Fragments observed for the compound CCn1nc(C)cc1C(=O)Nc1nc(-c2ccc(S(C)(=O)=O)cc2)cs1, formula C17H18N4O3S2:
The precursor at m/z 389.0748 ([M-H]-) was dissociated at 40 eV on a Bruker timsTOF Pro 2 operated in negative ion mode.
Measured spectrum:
81.047  6%;
149.047  6%;
177.078  74%;
189.013  4%;
200.006  3%;
208.056  3%;
210.989  15%;
252.004  25%;
278.991  6%;
282.059  3%;
283.078  3%;
310.090  100%;
361.044  5%;
362.064  3%;
389.076  36%
Ion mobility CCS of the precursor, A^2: 201.2
